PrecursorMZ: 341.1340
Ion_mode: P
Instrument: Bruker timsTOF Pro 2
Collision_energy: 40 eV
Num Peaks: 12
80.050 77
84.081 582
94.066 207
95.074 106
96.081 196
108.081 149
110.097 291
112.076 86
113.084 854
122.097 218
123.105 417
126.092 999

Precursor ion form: [M+H]+
Monoisotopic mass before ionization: 340.1257
Anyone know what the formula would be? C16H21FN2O3S
Annotate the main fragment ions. 126.092 C7H12NO+; 123.105 C8H13N+; 113.084 C6H11NO+; 110.097 C7H12N+; 84.081 C5H10N+
Which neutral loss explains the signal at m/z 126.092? C9H10FNO2S
What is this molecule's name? N-cyclopropyl-N-{[1-(2-fluorobenzenesulfonyl)pyrrolidin-2-yl]methyl}acetamide
Structure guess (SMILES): CC(=O)N(CC1CCCN1S(=O)(=O)c1ccccc1F)C1CC1
